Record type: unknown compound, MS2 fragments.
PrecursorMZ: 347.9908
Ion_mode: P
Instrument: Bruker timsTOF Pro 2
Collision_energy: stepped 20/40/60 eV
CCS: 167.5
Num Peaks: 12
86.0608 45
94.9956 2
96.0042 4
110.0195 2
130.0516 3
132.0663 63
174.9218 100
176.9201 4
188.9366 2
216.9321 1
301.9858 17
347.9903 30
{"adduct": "[M+H]+", "neutral_losses": "CH2O2 (formic acid (or H2O + CO)) to 301.9858", "formula": "C12H14BrNO4S", "rdbe": "6", "smiles": "O=C(CCc1cc(Br)cs1)N1CCOC(C(=O)O)C1"}
